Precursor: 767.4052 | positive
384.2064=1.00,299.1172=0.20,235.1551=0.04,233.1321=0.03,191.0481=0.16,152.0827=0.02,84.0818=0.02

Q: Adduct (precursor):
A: [2M+H]+
Q: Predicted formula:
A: C17H29N5O3S
Q: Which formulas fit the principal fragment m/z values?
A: 384.2064 C17H30N5O3S+; 299.1172 C12H19N4O3S+; 191.0481 C6H11N2O3S+
Q: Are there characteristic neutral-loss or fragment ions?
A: 84.0818 = tetrahydropyridinium (piperidine type)
Q: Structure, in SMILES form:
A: CCCn1cc(NC(=O)N2CCCC(S(=O)(=O)NC3CCCC3)C2)cn1
Q: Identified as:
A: 3-(cyclopentylsulfamoyl)-N-(1-propyl-1H-pyrazol-4-yl)piperidine-1-carboxamide
Q: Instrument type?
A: Bruker timsTOF Pro 2
Q: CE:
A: 40 eV
Q: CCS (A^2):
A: 278.2
